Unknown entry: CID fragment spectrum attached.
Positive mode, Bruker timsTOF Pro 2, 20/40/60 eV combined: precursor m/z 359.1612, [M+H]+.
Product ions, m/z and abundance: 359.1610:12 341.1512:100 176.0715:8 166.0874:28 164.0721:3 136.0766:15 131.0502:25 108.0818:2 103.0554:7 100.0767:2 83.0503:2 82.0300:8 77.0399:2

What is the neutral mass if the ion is [M+H]+? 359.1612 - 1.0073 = 358.1539 Da.
71 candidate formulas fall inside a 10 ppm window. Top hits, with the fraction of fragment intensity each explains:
C16H23FN2O6 -0.3 ppm, 100%
C12H22N8O3S +1.0 ppm, 100%
C19H22N2O5 +2.9 ppm, 100%
Rather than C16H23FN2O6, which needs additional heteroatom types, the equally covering C19H22N2O5 is selected (+2.9 ppm, RDBE 10).
Given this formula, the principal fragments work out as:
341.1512 C19H21N2O4+, loss of water (H2O)
176.0715 C10H10NO2+, loss of C9H13NO3
166.0874 C9H12NO2+, loss of C10H11NO3
136.0766 C8H10NO+, loss of C11H13NO4
131.0502 C9H7O+, loss of C10H16N2O4
103.0554 C8H7+, loss of C11H16N2O5
82.0300 C4H4NO+, loss of C15H19NO4
ID: Cc1cc(C2(NC(=O)CCc3ccc(C(=O)O)cc3)CCOCC2)on1  FORMULA: C19H22N2O5
